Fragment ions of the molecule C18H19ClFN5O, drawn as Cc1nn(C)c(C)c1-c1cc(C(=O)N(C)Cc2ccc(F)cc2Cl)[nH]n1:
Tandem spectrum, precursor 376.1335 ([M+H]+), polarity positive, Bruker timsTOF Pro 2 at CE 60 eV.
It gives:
77.0397 (34), 79.0553 (15), 91.0553 (13), 104.0521 (16), 106.0660 (30), 118.0660 (14), 123.0927 (11), 131.0617 (100), 132.0687 (80), 143.0067 (55, C7H5ClF+), 145.0769 (17), 146.0845 (25), 147.0926 (64), 148.0883 (24), 175.0873 (11), 203.0943 (31)
CCS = 190.7
